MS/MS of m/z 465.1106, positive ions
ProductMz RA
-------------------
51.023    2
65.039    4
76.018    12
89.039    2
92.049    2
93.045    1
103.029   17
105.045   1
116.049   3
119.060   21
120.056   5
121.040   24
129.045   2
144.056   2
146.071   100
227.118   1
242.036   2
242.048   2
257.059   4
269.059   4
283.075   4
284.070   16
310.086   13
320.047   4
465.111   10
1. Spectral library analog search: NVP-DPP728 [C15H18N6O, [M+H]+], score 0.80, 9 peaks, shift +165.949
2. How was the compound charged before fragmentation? [M+H]+
3. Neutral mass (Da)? 464.1031
4. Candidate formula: C22H18Cl2N8
5. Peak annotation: 146.071 C8H8N3+; 119.060 C7H7N2+; 103.029 C6H3N2+
6. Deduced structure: Cc1cnc(-c2cnc(NCCNc3ccc(C#N)cn3)nc2-c2ccc(Cl)cc2Cl)[nH]1
7. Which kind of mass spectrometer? Orbitrap ID-X, MSn scans merged into one pseudo-MS2
8. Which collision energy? NCE 20/40/45/60 merged
